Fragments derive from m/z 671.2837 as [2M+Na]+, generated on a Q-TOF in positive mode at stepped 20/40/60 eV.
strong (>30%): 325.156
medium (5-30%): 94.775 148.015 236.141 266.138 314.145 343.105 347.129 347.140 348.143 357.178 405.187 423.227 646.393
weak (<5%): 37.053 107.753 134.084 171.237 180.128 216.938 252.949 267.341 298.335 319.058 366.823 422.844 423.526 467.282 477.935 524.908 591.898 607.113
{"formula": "C19H20N2O3", "smiles": "COC(=O)c1ccc(C(=O)N2CC(C(C)C)c3ccccc32)cn1"}
